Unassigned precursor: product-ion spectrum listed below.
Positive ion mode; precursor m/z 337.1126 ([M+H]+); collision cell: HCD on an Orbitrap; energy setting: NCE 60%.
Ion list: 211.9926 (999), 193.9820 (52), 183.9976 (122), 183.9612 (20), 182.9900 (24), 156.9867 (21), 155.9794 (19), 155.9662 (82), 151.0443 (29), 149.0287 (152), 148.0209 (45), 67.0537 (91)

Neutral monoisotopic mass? 336.1063. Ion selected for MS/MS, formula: C17H22ClN2OS+. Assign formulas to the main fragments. 211.9926 C9H7ClNOS+, 193.9820 C9H5ClNS+, 183.9976 C8H7ClNS+, 155.9662 C6H3ClNS+, 149.0287 C8H7NS+, 148.0209 C8H6NS+, 67.0537 C5H7+. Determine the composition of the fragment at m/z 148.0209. C8H6NS+. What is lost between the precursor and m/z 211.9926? C8H15N. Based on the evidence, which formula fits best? C17H21ClN2OS. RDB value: 8. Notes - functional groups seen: amide; thiophene; aryl chloride. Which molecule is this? 2-CHLORO-N-[2-(CYCLOHEX-1-EN-1-YL)ETHYL]-4-ETHYL-4H-THIENO[3,2-B]PYRROLE-5-CARBOXAMIDE. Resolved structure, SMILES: CCn1c(C(=O)NCCC2=CCCCC2)cc2sc(Cl)cc21.
